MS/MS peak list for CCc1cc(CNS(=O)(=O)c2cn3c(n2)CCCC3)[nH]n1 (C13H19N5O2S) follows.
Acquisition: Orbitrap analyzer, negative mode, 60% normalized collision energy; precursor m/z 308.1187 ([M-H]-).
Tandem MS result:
S (above 30% of base peak):
200.0500
M (5-30%):
77.9651 79.9808 109.0768 78.9729 136.0878 107.0486 63.9619
W (below 5%):
61.9700
